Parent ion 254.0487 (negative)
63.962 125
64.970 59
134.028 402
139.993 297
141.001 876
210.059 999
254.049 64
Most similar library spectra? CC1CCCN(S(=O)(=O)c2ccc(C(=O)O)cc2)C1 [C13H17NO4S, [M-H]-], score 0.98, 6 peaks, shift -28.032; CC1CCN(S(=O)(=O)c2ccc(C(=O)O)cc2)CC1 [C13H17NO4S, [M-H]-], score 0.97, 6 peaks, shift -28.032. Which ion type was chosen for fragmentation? [M-H]-. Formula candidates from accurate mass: C6H14ClN5O2S (+1.2 ppm), C14H10ClN3 (-1.4 ppm), C8H11F2NO6 (+2.1 ppm), C11H13NO4S (-2.2 ppm); 8 CHNOPSFCl formulas within 5 ppm. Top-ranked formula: C11H13NO4S. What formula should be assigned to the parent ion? C11H12NO4S-. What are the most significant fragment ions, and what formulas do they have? 210.059 C10H12NO2S-, 141.001 C6H5O2S-, 139.993 C6H4O2S-, 134.028 C4H8NO2S-, 63.962 O2S-. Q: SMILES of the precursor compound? O=C(O)c1ccc(S(=O)(=O)N2CCCC2)cc1. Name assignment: 4-(pyrrolidin-1-ylsulfonyl)benzoic acid. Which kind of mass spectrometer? Orbitrap ID-X. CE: NCE 30%.
